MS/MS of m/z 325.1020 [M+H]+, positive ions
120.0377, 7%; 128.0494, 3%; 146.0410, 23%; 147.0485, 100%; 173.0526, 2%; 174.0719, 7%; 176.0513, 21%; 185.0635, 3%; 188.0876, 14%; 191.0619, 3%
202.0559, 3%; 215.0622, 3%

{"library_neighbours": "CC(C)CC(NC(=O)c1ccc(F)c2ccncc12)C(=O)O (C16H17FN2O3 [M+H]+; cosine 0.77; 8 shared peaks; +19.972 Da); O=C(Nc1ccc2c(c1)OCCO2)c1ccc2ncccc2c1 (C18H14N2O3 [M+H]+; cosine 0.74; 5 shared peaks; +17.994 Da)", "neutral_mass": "324.0944", "formula": "C15H17FN2O3S", "precursor_ion": "C15H18FN2O3S+", "fragments": "191.0619 C10H8FN2O+; 176.0513 C10H7FNO+; 146.0410 C9H5FN+; 128.0494 C9H6N+", "rdbe": "8", "smiles": "c1cc2ncc(C(=O)NCC(C)(C)S(C)(=O)=O)cc2cc1F", "name": "6-fluoro-N-(2-methanesulfonyl-2-methylpropyl)quinoline-3-carboxamide", "instrument": "Bruker timsTOF Pro 2", "collision_energy": "60 eV", "ccs": "176.3"}
